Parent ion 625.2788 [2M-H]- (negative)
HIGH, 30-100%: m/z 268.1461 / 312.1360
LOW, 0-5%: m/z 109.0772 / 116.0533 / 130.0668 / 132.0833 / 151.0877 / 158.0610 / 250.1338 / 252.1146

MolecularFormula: C17H19N3O3. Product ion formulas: 312.1360 C17H18N3O3-; 268.1461 C16H18N3O-. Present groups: carboxylic acid; amide; benzene ring; pyrazole. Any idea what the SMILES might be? Cc1nn(C)c(C)c1C(=O)N1CC(CC(=O)O)c2ccccc21. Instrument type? Bruker timsTOF Pro 2. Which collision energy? stepped 20/40/60 eV. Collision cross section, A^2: 245.0.
